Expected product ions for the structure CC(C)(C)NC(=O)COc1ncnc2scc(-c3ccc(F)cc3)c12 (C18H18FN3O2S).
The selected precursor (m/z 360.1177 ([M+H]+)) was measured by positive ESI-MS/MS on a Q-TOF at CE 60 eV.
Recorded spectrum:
major [30-100%]: 158.0405 202.0126 204.0288 229.0241
moderate [5-30%]: 133.0453 148.0564 165.0177 177.0172 185.0517 187.0433 192.0283 220.0231 231.0393 232.0232 247.0336
minor [0-5%]: 140.0504
Ion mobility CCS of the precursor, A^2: 188.2
